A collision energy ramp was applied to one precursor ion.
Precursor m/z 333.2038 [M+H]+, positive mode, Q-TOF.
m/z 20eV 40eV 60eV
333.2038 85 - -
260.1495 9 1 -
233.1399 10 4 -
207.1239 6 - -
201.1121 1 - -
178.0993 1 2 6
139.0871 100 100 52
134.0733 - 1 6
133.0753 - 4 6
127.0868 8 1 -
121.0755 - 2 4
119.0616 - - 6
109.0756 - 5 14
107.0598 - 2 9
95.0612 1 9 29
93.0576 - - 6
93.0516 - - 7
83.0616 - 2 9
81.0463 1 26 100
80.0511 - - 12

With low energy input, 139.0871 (C7H11N2O+) is the prominent product ion; with high energy input, 81.0463 (C4H5N2+) is.
Formula: C16H24N6O2
Smiles: COCCn1cc(CNC2CC(=O)N(C)C2c2ccnn2C)cn1
